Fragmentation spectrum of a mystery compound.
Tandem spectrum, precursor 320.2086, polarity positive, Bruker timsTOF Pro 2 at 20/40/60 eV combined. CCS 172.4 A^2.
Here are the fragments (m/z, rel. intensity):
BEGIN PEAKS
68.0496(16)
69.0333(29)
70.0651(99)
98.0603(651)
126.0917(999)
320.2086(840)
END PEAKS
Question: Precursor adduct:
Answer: [M+H]+
Question: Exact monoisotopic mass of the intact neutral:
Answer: 319.2008
Question: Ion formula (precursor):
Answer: C16H26N5O2+
Question: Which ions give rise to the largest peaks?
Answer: 126.0917 C7H12NO+, 98.0603 C5H8NO+, 70.0651 C4H8N+
Question: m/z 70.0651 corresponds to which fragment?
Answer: C4H8N+
Question: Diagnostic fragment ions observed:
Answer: 70.0651 = pyrrolinium (proline/pyrrolidine immonium)
Question: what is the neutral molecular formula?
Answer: C16H25N5O2
Question: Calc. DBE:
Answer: 7
Question: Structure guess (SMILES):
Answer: NC(=O)c1cn[nH]c1C1CCCCN1CCCN1CCCC1=O
